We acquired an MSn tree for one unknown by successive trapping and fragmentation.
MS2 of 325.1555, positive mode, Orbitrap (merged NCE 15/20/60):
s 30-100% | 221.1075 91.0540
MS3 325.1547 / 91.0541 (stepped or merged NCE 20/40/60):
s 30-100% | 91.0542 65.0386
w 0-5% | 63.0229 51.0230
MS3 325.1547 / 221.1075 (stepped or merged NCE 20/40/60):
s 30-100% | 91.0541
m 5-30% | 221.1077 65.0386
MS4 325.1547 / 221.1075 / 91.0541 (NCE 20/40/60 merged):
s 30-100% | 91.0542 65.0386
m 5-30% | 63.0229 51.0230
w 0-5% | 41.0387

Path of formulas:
C19H21N2O3+, minus C12H14N2O3 gives C7H7+
C19H21N2O3+, minus C4H8O3 gives C15H13N2+, minus C8H6N2 gives C7H7+
adduct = [M+H]+
formula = C19H20N2O3
name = Bindarit
smiles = CC(C)(OCc1nn(Cc2ccccc2)c2ccccc12)C(=O)O
